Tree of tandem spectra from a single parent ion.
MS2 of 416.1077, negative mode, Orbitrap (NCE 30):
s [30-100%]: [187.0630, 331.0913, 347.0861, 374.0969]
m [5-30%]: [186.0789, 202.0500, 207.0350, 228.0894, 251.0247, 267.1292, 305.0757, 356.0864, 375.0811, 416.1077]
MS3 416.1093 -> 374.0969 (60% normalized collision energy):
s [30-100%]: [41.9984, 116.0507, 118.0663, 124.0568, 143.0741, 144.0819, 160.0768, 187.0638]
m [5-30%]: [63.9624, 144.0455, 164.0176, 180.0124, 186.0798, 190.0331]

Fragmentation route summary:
C20H19FN3O4S- -(C2H2O)-> C18H17FN3O3S-
Which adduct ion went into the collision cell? [M-H]-. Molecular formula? C20H20FN3O4S. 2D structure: CC(=O)Nc1onc(C)c1-c1ccc(C)c(S(=O)(=O)Nc2ccc(F)cc2C)c1. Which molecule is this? N-(4-{3-[(4-FLUORO-2-METHYLPHENYL)SULFAMOYL]-4-METHYLPHENYL}-3-METHYL-1,2-OXAZOL-5-YL)ACETAMIDE.
